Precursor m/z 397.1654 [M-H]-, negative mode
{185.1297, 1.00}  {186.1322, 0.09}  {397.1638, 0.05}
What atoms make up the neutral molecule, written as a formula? C18H27ClN4O4. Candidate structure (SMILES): CC(C)Oc1ncc(Cl)cc1NC(=O)N1CCCC(N(C)CC(=O)O)CC1. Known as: 2-[(1-{[5-chloro-2-(propan-2-yloxy)pyridin-3-yl]carbamoyl}azepan-4-yl)(methyl)amino]acetic acid. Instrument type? Bruker timsTOF Pro 2. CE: 20/40/60 eV combined. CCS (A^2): 218.2.
